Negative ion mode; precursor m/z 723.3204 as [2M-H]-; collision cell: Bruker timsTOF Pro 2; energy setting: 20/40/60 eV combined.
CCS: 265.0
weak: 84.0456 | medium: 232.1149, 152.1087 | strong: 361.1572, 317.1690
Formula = C19H23FN2O4
Fragments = 361.1572 C19H22FN2O4-
Smiles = Cc1ccc(CNC(=O)C2CCN(C(=O)C3(C(=O)O)CC3)CC2)cc1F
Name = 1-(4-{[(3-fluoro-4-methylphenyl)methyl]carbamoyl}piperidine-1-carbonyl)cyclopropane-1-carboxylic acid
